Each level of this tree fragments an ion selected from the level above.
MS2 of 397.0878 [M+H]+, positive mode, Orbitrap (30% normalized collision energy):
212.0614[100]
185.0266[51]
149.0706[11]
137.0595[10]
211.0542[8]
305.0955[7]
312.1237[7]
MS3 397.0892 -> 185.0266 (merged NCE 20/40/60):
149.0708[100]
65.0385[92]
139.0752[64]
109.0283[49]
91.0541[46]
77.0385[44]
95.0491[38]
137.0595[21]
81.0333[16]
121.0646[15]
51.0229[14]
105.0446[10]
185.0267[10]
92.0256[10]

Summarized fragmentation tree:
C17H21N2O5S2+ -(C9H12N2O2S)-> C8H9O3S+
- Formula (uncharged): C17H20N2O5S2
- Compound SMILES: CCOc1ccc(S(=O)(=O)Nc2cccc(N3CCCS3(=O)=O)c2)cc1
